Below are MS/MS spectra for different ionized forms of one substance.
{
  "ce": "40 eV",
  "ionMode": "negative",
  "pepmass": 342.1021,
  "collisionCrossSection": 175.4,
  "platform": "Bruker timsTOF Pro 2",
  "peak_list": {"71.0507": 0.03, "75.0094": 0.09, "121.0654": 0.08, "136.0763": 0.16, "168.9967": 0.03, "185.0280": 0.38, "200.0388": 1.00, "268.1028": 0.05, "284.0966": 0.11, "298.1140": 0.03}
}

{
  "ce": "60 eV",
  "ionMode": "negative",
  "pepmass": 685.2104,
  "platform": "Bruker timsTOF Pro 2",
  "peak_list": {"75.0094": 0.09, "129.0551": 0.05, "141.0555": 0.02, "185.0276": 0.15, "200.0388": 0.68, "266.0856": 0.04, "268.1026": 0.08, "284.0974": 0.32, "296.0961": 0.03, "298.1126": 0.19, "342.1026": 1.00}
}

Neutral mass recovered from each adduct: 343.1094 from 342.1021 as [M-H]-; 343.1088 from 685.2104 as [2M-H]-.
FORMULA	C15H21NO6S
FRAGMENTS	from the [2M-H]- precursor, 342.1026 C15H20NO6S-; 298.1126 C14H20NO4S-; 284.0974 C13H18NO4S-; 200.0388 C8H10NO3S-; 185.0276 C8H9O3S-
SMILES	COCc1cccc(S(=O)(=O)N2CCC(OCC(=O)O)CC2)c1
